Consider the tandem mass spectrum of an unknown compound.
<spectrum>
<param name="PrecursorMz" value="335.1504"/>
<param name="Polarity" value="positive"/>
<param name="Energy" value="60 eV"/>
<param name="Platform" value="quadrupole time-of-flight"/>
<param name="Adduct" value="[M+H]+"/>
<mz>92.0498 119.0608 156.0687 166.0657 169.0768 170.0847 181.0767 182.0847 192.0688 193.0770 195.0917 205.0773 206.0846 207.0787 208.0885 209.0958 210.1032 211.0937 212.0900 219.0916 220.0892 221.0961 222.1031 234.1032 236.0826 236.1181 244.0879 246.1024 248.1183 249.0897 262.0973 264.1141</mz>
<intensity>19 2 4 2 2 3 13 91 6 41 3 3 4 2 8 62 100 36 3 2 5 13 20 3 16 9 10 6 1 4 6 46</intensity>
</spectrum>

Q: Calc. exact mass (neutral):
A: 334.1430
Q: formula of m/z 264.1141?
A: C16H14N3O+
Q: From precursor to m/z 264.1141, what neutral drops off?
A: C3H5NO
Q: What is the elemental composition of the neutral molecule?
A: C19H18N4O2
Q: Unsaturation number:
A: 13
Q: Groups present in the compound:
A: amide, benzene ring, imidazole
Q: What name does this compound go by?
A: 1-acetyl-N-[3-(1H-1,3-benzodiazol-2-yl)phenyl]azetidine-3-carboxamide
Q: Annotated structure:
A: CC(=O)N1CC(C(=O)Nc2cccc(-c3nc4ccccc4[nH]3)c2)C1
